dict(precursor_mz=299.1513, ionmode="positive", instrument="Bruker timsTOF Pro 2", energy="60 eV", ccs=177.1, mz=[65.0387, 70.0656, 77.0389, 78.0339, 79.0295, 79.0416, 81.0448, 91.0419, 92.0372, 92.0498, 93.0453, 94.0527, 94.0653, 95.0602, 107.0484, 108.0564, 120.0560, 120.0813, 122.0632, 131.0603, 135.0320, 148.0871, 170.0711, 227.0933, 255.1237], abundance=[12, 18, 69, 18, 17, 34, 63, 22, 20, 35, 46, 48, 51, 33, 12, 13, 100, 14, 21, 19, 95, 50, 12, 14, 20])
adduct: [M+H]+
formula: C16H18N4O2
smiles: COc1ccccc1NC(=O)c1ccc(N2CCCC2)nn1
